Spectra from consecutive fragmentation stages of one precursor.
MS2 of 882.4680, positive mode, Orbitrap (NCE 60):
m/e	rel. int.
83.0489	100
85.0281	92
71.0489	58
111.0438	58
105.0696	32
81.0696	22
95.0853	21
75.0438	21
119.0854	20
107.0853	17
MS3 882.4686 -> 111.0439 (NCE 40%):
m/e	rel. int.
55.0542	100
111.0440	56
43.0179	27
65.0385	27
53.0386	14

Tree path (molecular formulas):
C41H72NO19+ -(C35H65NO17)-> C6H7O2+
Adduct	[M+NH4]+
Formula	C41H68O19
Class	Lipids and lipid-like molecules > Prenol lipids > Terpene glycosides
Smiles	C=CC(C)(O)CCC=C(C)CCC=C(C)COC1OC(C)C(OC2OC(C)C(OC3OC(C)C(OC4OC(C)C(OC(C)=O)C(O)C4O)C(O)C3O)C(O)C2O)C(O)C1O
